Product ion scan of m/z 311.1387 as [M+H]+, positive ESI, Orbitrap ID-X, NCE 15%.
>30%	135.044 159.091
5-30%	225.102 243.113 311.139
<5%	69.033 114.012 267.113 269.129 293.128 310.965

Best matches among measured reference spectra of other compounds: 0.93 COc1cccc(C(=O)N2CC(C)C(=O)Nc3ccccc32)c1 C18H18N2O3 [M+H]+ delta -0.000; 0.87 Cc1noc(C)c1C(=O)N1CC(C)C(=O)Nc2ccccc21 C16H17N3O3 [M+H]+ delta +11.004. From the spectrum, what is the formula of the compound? C18H18N2O3. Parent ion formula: C18H19N2O3+. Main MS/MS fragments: 225.102 C14H13N2O+, 159.091 C10H11N2+, 135.044 C8H7O2+. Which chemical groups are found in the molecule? amide, lactam, methoxy, benzene ring. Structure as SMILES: COc1cccc(C(=O)N2c3ccccc3NC(=O)CC2C)c1.
